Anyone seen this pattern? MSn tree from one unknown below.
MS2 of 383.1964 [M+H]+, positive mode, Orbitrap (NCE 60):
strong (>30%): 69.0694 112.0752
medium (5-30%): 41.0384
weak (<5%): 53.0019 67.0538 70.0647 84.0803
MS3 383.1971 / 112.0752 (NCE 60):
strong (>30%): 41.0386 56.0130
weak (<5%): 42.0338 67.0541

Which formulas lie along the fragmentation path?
C22H27N2O4+, minus C16H17NO3 gives C6H10NO+
Q: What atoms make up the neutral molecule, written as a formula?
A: C22H26N2O4
Q: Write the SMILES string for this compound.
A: O=C(Oc1cccc2c(OC(=O)N3CCCCC3)cccc12)N1CCCCC1
